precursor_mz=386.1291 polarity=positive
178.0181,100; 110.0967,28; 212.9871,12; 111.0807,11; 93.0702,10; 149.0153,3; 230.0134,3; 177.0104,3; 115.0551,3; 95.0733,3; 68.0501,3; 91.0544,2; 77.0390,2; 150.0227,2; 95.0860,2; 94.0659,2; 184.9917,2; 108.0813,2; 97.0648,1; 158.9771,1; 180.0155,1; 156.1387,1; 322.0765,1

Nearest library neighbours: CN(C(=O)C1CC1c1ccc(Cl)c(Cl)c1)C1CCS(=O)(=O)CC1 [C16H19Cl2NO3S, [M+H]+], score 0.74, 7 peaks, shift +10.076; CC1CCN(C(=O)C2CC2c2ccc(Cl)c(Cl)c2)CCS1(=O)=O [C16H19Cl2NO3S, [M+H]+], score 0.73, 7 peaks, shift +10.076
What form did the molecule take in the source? [M+H]+
Monoisotopic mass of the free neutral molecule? 385.1211
MolecularFormula: C19H25Cl2NO3
Any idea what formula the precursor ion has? C19H26Cl2NO3+
Structure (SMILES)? c1cc(Cl)c(Cl)c(C2CC2C(=O)NCC2(O)CC(OCC)C2(C)C)c1
MS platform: Bruker timsTOF Pro 2
Which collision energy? 40 eV
Collision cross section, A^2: 191.0
